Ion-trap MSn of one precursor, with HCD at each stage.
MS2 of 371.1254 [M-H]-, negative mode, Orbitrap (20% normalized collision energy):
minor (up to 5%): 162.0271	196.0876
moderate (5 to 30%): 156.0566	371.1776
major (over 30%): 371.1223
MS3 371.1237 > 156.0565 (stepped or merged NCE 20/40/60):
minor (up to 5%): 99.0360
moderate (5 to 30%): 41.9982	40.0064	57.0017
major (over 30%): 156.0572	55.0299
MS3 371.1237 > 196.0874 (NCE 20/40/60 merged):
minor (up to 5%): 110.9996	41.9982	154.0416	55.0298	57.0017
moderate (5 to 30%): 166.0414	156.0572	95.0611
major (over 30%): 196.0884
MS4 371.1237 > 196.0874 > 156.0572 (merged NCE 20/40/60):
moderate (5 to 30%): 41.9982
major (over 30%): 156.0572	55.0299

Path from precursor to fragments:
C15H15F4N6O- -(C6H9F4N3O)-> C9H6N3-
formula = C15H16F4N6O
smiles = Cc1nc(N(C)CC2CN(c3cc(C(F)(F)F)ncn3)C2)[nH]c(=O)c1F
